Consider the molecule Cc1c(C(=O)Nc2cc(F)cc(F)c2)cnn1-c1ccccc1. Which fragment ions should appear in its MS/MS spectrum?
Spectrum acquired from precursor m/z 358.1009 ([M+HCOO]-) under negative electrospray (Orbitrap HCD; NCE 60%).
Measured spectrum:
44.9976:4 64.0186:52[C4H2N-] 65.9980:3 92.0499:64[C6H6N-] 116.0500:7 128.0310:69[C6H4F2N-] 157.0762:100[C10H9N2-] 179.0011:5 180.0036:3
